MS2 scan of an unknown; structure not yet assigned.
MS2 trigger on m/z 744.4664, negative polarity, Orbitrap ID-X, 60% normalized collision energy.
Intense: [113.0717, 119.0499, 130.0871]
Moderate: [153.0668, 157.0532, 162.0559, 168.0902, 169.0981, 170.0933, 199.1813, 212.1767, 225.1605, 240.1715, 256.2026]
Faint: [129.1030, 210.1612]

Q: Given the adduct [M-H]-, what is the neutral mass? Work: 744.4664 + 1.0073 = 745.4737 Da.
5 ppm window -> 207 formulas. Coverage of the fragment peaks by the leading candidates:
C48H64N3O2P +0.1 ppm, 100%
C38H63N7O8 -0.2 ppm, 100%
C38H71N3O7S2 +0.4 ppm, 100%
C44H61F2N5O3 -0.8 ppm, 100%
Result: C38H63N7O8 (-0.2 ppm, RDBE 11). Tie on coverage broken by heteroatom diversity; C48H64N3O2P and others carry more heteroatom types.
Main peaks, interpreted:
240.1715 C12H22N3O2-, loss of C26H40N4O6
199.1813 C11H23N2O-, loss of C27H39N5O7
130.0871 C6H12NO2-, loss of C32H50N6O6
119.0499 C8H7O-, loss of C30H55N7O7
113.0717 C5H9N2O-, loss of C33H53N5O7
Fragment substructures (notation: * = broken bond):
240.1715 *C(=O)C(NC(=O)C(N)CCCCN)C(C)CC
130.0871 *NC(CC(C)C)C(=O)O
119.0499 *C(*)Cc1ccc(O)cc1
Name: Neuromedin N; Formula: C38H63N7O8; SMILES: CCC(C)C(NC(=O)C(Cc1ccc(O)cc1)NC(=O)C1CCCN1C(=O)C(NC(=O)C(N)CCCCN)C(C)CC)C(=O)NC(CC(C)C)C(=O)O
